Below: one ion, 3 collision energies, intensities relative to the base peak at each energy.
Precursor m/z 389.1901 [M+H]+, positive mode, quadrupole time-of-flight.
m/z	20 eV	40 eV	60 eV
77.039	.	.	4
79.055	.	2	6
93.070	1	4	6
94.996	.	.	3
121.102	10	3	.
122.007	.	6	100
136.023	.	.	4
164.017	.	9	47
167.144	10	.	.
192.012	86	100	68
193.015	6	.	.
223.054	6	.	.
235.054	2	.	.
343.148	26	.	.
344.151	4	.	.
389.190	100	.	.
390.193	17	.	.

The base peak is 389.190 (C21H29N2O3S+) when the collision energy is low and 122.007 (C6H4NS+) when it is high.
1. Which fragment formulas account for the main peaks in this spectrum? 343.148 C19H23N2O2S+; 192.012 C9H6NO2S+; 164.017 C8H6NOS+; 122.007 C6H4NS+; 121.102 C9H13+
2. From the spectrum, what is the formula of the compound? C21H28N2O3S
3. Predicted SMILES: C1CCCC2(C1)C(OCC)CC2N(C)C(=O)c1ccc2c(c1)NC(=O)CS2
4. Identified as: N-{3-ethoxyspiro[3.5]nonan-1-yl}-N-methyl-3-oxo-3,4-dihydro-2H-1,4-benzothiazine-6-carboxamide
